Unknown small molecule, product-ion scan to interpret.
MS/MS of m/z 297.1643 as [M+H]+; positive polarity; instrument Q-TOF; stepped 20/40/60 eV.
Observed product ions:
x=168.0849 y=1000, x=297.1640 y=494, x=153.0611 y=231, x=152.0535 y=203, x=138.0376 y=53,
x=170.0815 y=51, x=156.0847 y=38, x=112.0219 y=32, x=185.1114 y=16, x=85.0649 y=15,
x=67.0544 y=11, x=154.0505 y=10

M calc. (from [M+H]+): 297.1643 - 1.0073 = 296.1570 Da
25 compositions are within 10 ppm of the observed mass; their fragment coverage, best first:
C15H24N2O2S +4.0 ppm, 96%
C10H22F2N6S -8.3 ppm, 84%
C8H21FN8OS +9.2 ppm, 81%
C12H20N6O3 -9.0 ppm, 5%
Final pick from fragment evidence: C15H24N2O2S, at +4.0 ppm, RDBE 5.
Main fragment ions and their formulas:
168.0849 C9H14NS+, loss of C6H11NO2
156.0847 C8H14NS+, loss of C7H11NO2
153.0611 C8H11NS+, loss of C7H14NO2
152.0535 C8H10NS+, loss of C7H15NO2
138.0376 C7H8NS+, loss of C8H17NO2
Fragment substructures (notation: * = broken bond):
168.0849 *CCc1nc(C(C)(C)C)cs1
156.0847 *Cc1nc(C(C)(C)C)cs1
153.0611 *Cc1nc(C(C)(C)C)cs1
152.0535 *Cc1nc(C(C)(C)C)cs1
Name: N-[2-(4-tert-butyl-1,3-thiazol-2-yl)ethyl]oxane-4-carboxamide; Formula: C15H24N2O2S; SMILES: CC(C)(C)c1csc(CCNC(=O)C2CCOCC2)n1
